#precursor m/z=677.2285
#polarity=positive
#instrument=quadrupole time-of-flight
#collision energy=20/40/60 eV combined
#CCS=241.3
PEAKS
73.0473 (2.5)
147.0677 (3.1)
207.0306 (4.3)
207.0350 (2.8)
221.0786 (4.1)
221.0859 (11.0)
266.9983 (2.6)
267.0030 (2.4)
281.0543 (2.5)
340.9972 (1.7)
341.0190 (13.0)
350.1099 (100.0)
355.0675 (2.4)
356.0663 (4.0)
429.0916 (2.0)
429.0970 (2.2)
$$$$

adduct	[2M+Na]+
neutral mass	327.1195
formula	C15H16F3N3O2
smiles	C(N)(=O)CC1(O)CCCN(c2ccc(C#N)cc2C(F)(F)F)C1
name	2-{1-[4-cyano-2-(trifluoromethyl)phenyl]-3-hydroxypiperidin-3-yl}acetamide
